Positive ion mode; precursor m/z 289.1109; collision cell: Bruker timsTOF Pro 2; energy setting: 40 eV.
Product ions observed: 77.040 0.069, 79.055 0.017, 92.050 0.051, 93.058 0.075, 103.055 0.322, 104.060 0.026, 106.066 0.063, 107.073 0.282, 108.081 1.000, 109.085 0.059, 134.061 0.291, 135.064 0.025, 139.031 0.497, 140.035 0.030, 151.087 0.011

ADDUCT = [M+H]+
FORMULA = C16H17ClN2O
SMILES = Cc1cnccc1CC(=O)NC(C)c1ccccc1Cl
